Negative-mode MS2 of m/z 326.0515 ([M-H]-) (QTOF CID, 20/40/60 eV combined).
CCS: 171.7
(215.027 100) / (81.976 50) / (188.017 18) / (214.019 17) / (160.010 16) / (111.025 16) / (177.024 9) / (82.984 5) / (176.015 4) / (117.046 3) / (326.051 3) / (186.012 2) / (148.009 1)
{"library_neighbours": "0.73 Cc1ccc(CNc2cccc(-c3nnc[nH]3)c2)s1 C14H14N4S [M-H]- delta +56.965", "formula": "C15H10FN5OS", "groups": "benzene ring; pyridine; aryl fluoride", "smiles": "C(Oc1ccc(F)cc1)c1nn2c(-c3ccncc3)nnc2s1"}
